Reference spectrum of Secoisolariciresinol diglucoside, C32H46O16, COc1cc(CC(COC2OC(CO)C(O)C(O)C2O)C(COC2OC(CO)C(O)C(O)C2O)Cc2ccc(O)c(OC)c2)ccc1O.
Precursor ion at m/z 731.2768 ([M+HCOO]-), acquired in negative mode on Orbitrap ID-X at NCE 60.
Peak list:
361.1642 (100), 59.0134 (100), 165.0551 (68), 71.0134 (48), 122.0369 (46), 85.0290 (29), 101.0238 (26), 346.1407 (26), 179.0706 (24), 89.0239 (22)
